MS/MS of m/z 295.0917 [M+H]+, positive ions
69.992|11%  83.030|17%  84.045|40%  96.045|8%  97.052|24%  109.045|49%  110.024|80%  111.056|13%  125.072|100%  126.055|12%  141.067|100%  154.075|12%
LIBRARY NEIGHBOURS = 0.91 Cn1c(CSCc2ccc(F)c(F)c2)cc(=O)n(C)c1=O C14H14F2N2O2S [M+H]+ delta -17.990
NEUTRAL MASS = 294.0838
FORMULA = C14H15FN2O2S
PRECURSOR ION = C14H16FN2O2S+
SMILES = Cn1c(CSCc2cccc(F)c2)cc(=O)n(C)c1=O
NAME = 6-({[(3-fluorophenyl)methyl]sulfanyl}methyl)-1,3-dimethyl-1,2,3,4-tetrahydropyrimidine-2,4-dione
INSTRUMENT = Bruker timsTOF Pro 2
COLLISION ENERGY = 60 eV
CCS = 157.7
